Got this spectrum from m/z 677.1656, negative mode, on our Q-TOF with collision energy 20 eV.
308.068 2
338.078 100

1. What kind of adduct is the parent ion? [2M-H]-
2. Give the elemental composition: C15H15F2N3O2S
3. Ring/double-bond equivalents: 9
